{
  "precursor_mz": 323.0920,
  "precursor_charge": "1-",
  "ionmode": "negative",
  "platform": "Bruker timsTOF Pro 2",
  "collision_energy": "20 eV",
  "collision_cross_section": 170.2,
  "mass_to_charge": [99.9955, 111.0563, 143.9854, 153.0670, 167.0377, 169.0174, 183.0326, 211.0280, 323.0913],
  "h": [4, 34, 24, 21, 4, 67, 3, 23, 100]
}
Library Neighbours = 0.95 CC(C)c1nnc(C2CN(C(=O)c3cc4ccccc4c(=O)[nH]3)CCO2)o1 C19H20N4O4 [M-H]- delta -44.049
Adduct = [M-H]-
Formula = C14H17ClN4O3
Fragments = 211.0280 C9H8ClN2O2-, 169.0174 C7H6ClN2O-, 167.0377 C8H8ClN2-, 153.0670 C7H9N2O2-, 111.0563 C5H7N2O-, 99.9955 C4H3ClN-
Smiles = CC(C)c1nnc(C2CN(C(=O)c3cc(Cl)c[nH]3)CCO2)o1
